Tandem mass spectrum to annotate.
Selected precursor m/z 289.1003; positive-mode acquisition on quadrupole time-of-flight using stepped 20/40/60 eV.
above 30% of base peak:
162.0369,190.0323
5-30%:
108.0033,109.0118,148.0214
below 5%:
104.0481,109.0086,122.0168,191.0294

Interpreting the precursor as [M+H]+ gives M = 289.1003 - 1.0073, i.e. 288.0930 Da.
At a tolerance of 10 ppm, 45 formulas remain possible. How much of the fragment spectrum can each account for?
C15H16N2O2S -0.8 ppm, 98%
C7H18ClFN6OS -1.8 ppm, 96%
C12H14F2N2O4 +3.0 ppm, 96%
C8H13FN8OS +4.6 ppm, 98%
C11H12N8S +8.5 ppm, 97%
On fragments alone C15H16N2O2S and C8H13FN8OS are a draw. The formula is C15H16N2O2S (-0.8 ppm, RDBE 9).
Main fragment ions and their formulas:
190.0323 C10H8NOS+, loss of C5H9NO
162.0369 C9H8NS+, loss of C6H9NO2
148.0214 C8H6NS+, loss of C7H11NO2
109.0118 C6H5S+, loss of C9H12N2O2
108.0033 C6H4S+, loss of C9H13N2O2
104.0481 C7H6N+, loss of C8H11NO2S
Structural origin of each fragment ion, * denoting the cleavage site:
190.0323 *C12CCC(=O)N1c1ccccc1S2
109.0118 *Sc1ccccc1*
108.0033 *Sc1ccccc1*
The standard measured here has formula C15H16N2O2S and structure CN(C(=O)C12CCC(=O)N1c1ccccc1S2)C1CC1.
